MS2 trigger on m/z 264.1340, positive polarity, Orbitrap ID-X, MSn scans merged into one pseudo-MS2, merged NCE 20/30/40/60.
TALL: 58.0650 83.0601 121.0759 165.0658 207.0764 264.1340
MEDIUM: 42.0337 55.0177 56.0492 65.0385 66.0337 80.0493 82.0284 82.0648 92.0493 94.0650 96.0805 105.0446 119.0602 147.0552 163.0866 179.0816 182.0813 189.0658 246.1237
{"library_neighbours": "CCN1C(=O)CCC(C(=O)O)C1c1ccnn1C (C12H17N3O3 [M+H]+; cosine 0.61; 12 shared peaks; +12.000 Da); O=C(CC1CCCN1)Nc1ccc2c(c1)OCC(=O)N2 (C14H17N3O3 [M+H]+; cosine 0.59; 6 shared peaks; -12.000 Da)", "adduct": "[M+H]+", "formula": "C13H17N3O3", "smiles": "Cn1nccc1C1C(C(=O)O)CCC(=O)N1C1CC1"}
